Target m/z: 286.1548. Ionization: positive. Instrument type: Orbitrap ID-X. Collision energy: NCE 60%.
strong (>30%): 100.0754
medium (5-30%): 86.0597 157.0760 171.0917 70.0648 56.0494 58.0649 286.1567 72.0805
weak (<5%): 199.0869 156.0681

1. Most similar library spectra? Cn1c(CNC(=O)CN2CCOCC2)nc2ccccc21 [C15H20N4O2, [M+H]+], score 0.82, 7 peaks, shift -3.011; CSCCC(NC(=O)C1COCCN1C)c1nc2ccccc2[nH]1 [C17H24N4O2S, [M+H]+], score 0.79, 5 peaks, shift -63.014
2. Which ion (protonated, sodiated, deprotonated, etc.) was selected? [M+H-H2O]+
3. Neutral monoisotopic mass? 303.1583
4. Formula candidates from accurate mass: C16H21N3O3 (-0.7 ppm), C10H22N7O2P (+2.7 ppm), C9H21N9OS (-2.9 ppm); 12 CHNOPSFCl formulas within 5 ppm
5. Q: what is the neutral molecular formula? C16H21N3O3
6. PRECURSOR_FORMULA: C16H20N3O2+
7. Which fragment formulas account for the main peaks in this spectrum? 171.0917 C11H11N2+, 157.0760 C10H9N2+, 100.0754 C5H10NO+, 86.0597 C4H8NO+, 72.0805 C4H10N+, 70.0648 C4H8N+, 58.0649 C3H8N+, 56.0494 C3H6N+
8. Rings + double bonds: 8
9. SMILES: CCC(O)c1nc2ccccc2n1CC(=O)N1CCOCC1
